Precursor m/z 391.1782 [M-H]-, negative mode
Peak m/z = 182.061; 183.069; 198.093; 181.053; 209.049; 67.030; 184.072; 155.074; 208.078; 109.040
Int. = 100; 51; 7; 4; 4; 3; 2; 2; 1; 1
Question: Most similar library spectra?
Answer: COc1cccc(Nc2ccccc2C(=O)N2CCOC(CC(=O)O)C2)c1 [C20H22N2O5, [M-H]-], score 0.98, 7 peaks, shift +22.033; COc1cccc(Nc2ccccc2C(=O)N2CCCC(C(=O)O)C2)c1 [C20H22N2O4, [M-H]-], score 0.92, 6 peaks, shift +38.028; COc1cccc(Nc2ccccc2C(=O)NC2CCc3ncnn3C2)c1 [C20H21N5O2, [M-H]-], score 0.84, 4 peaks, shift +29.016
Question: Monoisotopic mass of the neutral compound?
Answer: 392.1848
Question: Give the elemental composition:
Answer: C22H24N4O3
Question: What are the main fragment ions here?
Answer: 198.093 C13H12NO-; 182.061 C12H8NO-
Question: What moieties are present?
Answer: amide; methoxy; aniline nitrogen; benzene ring; morpholine; pyrazole
Question: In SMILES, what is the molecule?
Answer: COc1cccc(Nc2ccccc2C(=O)N2CCOC(Cn3cccn3)C2)c1
Question: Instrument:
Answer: Bruker timsTOF Pro 2
Question: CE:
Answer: 60 eV
Question: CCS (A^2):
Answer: 192.7
